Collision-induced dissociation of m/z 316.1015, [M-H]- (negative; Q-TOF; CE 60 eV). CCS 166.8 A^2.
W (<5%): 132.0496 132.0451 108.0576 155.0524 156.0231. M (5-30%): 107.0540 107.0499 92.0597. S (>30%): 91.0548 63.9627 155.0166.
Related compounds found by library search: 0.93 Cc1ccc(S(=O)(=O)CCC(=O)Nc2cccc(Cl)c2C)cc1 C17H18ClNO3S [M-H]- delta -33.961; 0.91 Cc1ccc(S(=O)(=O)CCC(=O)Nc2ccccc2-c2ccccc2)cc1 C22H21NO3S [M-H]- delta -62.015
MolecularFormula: C17H19NO3S
Compound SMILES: O=C(CCS(=O)(=O)c1ccc(C)cc1)Nc1ccccc1C
